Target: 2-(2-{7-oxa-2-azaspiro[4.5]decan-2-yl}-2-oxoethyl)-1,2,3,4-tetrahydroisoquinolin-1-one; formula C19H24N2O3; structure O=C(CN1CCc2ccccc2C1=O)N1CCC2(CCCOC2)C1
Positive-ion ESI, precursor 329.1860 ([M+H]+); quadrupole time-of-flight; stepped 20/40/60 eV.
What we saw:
91.055 (4), 117.058 (2), 119.050 (4), 130.066 (10), 131.050 (2), 132.081 (6), 145.053 (8), 160.077 (100), 188.071 (60)
